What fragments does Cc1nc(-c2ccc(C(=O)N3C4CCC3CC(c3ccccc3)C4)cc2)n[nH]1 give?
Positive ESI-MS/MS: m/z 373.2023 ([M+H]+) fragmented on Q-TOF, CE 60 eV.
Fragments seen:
- LOW ABUNDANCE, below 5%: 104.0502, 103.0549, 77.0389
- LESS ABUNDANT, 5-30%: 160.0875, 131.0609, 129.0704, 128.0627, 117.0706, 117.0456, 115.0552, 105.0709, 90.0344
- ABUNDANT, above 30% of base peak: 186.0671, 158.0722, 91.0550
